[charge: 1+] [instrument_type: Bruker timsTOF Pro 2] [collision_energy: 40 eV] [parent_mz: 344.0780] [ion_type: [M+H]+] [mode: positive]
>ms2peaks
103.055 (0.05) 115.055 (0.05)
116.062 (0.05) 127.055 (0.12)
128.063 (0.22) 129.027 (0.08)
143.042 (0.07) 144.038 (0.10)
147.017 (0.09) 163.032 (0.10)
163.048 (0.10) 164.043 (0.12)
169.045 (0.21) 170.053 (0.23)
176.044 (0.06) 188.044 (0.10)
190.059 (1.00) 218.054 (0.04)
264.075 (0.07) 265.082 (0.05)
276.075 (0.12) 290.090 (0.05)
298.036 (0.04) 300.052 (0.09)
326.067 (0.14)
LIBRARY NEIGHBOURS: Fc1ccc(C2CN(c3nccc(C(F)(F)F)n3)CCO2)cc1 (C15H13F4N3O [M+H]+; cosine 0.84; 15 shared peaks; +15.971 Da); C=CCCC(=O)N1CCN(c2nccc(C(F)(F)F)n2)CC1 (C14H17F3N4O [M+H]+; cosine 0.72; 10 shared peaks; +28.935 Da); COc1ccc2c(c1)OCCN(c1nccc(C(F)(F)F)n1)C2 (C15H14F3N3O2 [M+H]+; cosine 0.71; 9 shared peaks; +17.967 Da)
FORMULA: C15H13ClF3N3O
FRAGMENTS: 326.067 C15H12ClF3N3+, 300.052 C13H10ClF3N3+, 276.075 C14H9F3N3+, 190.059 C7H7F3N3+, 188.044 C7H5F3N3+, 164.043 C5H5F3N3+, 147.017 C5H2F3N2+, 127.055 C10H7+
SMILES: FC(F)(F)c1ccnc(N2CCOC(c3cccc(Cl)c3)C2)n1
